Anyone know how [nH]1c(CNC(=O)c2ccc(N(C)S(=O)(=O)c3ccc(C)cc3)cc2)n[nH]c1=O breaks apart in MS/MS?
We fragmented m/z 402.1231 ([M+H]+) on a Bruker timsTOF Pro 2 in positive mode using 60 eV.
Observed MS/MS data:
> 30 %:
91.055,105.058,132.045
5–30 %:
104.050,120.081,134.059
≤ 5 %:
77.038,139.022
CCS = 188.6
